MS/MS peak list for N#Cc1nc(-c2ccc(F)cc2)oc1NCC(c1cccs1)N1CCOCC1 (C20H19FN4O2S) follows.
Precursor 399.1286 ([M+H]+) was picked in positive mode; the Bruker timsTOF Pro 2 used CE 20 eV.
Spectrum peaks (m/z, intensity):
88.076,13.9 [C4H10NO+] 136.022,9.0 148.022,6.2 163.033,27.3 191.028,100.0 312.062,12.6 [C16H11FN3OS+]
399.129,5.1 [C20H20FN4O2S+]
